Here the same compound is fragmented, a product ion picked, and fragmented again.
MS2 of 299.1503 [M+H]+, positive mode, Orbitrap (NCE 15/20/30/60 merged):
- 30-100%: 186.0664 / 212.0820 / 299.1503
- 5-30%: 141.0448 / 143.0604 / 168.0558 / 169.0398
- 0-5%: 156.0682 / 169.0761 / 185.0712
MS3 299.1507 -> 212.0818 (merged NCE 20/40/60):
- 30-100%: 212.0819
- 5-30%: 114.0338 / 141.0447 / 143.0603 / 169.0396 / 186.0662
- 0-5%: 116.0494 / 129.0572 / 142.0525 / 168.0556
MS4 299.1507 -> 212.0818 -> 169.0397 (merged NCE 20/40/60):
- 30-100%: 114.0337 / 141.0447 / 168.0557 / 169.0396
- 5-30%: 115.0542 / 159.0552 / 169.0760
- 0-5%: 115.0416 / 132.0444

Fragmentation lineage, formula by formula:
C16H19N4O2+ -(C4H9NO)-> C12H10N3O+ -(C2H5N)-> C10H5N2O+
Formula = C16H18N4O2
Smiles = O=c1c2[nH]c3ccccc3c2cnn1CCN1CCOCC1
